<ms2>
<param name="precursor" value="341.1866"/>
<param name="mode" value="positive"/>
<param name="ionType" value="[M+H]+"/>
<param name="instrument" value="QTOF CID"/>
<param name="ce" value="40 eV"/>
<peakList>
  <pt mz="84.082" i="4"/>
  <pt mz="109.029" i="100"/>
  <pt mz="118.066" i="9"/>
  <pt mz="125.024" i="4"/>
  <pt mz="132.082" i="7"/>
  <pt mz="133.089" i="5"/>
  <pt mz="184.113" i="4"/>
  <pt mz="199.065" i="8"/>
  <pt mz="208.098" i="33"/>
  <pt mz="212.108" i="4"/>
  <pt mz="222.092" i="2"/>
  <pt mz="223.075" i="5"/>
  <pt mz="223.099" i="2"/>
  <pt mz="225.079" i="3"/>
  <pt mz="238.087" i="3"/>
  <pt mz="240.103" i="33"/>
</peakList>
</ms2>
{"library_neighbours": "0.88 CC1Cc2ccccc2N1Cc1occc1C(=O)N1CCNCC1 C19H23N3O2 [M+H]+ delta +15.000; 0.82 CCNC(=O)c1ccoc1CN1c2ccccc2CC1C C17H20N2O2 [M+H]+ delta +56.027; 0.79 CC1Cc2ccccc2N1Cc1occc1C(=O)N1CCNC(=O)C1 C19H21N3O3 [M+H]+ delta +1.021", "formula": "C20H24N2O3", "fragments": "240.103 C15H14NO2+; 208.098 C11H14NO3+; 109.029 C6H5O2+", "diagnostic_ions": "84.082 = tetrahydropyridinium (piperidine type)", "smiles": "CC1Cc2ccccc2N1Cc1occc1C(=O)N1CCCC(O)C1"}
